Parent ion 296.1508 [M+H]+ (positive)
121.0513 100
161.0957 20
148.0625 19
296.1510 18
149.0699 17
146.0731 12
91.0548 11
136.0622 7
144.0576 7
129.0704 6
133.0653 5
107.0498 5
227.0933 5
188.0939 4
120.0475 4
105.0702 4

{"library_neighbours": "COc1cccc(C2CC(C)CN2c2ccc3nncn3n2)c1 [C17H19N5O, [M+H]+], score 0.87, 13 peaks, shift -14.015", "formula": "C16H17N5O", "fragments": "161.0957 C11H13O+; 148.0625 C6H6N5+; 136.0622 C5H6N5+; 121.0513 C5H5N4+; 91.0548 C7H7+", "diagnostic_ions": "91.0548 = benzyl/tropylium", "smiles": "COc1ccc(C2CCCN2c2ccc3nncn3n2)cc1", "instrument": "Bruker timsTOF Pro 2", "collision_energy": "40 eV", "ccs": "172.7"}
